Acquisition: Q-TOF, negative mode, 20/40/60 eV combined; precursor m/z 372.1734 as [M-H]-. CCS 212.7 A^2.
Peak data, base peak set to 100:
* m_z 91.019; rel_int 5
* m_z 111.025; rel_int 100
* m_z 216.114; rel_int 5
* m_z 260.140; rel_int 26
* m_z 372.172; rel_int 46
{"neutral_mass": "373.1802", "precursor_ion": "C20H23FN3O3-", "fragments": "260.140 C14H18N3O2-, 216.114 C12H14N3O-, 111.025 C6H4FO-", "formula": "C20H24FN3O3", "rdbe": "10", "groups": "amide, benzene ring, piperidine, pyrazole, aryl fluoride", "smiles": "CC1Cc2c(C(=O)N3CCC(Oc4cccc(F)c4)CC3)n[nH]c2C(C)O1"}
